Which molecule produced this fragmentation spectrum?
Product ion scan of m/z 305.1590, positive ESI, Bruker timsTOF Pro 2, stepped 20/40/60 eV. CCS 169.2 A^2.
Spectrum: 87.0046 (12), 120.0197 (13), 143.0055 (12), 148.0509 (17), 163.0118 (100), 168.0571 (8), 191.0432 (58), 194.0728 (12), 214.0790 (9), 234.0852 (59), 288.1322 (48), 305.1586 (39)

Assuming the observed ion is [M+H]+, M is 305.1590 - 1.0073 = 304.1517 Da.
Formula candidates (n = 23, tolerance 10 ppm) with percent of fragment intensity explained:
C15H23ClF2N2 -0.2 ppm, 88%
C13H19F3N4O +2.1 ppm, 88%
C11H16N10O +2.9 ppm, 56%
C11H24N6S2 +4.4 ppm, 76%
C16H18F2N4 +5.8 ppm, 37%
No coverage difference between C13H19F3N4O and C15H23ClF2N2 was observed; formula = C13H19F3N4O (+2.1 ppm, RDBE 5).
How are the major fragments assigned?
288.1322 C13H17F3N3O+, loss of ammonia (H3N)
234.0852 C9H11F3N3O+, loss of C4H9N
214.0790 C9H10F2N3O+, loss of C4H10FN
194.0728 C9H9FN3O+, loss of C4H11F2N
191.0432 C7H6F3N2O+, loss of C6H14N2
168.0571 C7H7FN3O+, loss of C6H13F2N
163.0118 C5H2F3N2O+, loss of C8H18N2
148.0509 C7H6N3O+, loss of C6H14F3N
143.0055 C5HF2N2O+, loss of C8H19FN2
Matched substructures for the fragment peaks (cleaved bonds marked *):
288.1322 *CCN(CC(*)(C)C)C(=O)c1cn(CC)nc1C(F)(F)F
191.0432 *C(=O)c1cn(CC)nc1C(F)(F)F
163.0118 *C(=O)c1cn(*)nc1C(F)(F)F
The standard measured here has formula C13H19F3N4O and structure CCn1cc(C(=O)N2CCNC(C)(C)C2)c(C(F)(F)F)n1.
